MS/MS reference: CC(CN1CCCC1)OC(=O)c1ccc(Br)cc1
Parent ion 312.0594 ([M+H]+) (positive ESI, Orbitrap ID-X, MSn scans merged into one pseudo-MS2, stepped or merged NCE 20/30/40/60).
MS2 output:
42.0338 (101, C2H4N+), 55.0541 (118, C4H7+), 70.0649 (161, C4H8N+), 75.0229 (65, C6H3+), 76.0307 (149, C6H4+), 110.0962 (98, C7H12N+), 112.1119 (999, C7H14N+), 172.9596 (84, C6H6BrO+), 182.9439 (351, C7H4BrO+), 240.9858 (178, C10H10BrO2+), 312.0592 (367, C14H19BrNO2+)
